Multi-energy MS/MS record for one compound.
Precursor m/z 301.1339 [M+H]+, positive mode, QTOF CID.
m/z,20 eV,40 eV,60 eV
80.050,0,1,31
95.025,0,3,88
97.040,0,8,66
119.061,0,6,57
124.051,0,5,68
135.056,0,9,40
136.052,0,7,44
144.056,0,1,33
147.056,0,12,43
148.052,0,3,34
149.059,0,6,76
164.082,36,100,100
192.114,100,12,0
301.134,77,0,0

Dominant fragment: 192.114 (C10H14N3O+) at low energy, 164.082 (C8H10N3O+) at high energy.
Formula	C12H20N4O3S
Smiles	CCNS(=O)(=O)C1CCN(c2nccnc2OCC)C1
